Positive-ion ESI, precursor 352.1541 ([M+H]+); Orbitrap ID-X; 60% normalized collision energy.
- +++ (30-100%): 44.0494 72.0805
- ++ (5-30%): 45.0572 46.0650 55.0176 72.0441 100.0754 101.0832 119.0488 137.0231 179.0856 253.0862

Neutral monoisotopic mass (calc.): 351.1471
Which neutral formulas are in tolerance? C21H21NO4 (-0.7 ppm), C14H18FN7O3 (+3.7 ppm), C10H23F2N3O8 (+4.3 ppm), C22H17N5 (-4.5 ppm), C10H24ClF2N5O4 (-4.7 ppm); 31 CHNOPSFCl formulas within 5 ppm
Which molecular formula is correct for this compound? C21H21NO4
Exercise: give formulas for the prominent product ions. 253.0862 C16H13O3+; 119.0488 C8H7O+; 101.0832 C5H11NO+; 100.0754 C5H10NO+; 72.0805 C4H10N+; 72.0441 C3H6NO+; 46.0650 C2H8N+; 44.0494 C2H6N+
Substance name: IMT1
Annotated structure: Cc1ccccc1-c1cc(=O)oc2cc(OC(C)C(=O)N(C)C)ccc12
